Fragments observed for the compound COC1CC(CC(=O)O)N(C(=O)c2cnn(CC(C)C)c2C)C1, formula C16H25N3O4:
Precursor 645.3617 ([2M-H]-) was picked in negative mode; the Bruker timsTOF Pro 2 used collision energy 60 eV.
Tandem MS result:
m=322.1778 i=26 C16H24N3O4- | m=246.1612 i=1000 C14H20N3O- | m=190.0986 i=37 C10H12N3O- | m=137.1078 i=243 C8H13N2- | m=81.0463 i=51 C4H5N2-
Collision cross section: 252.0
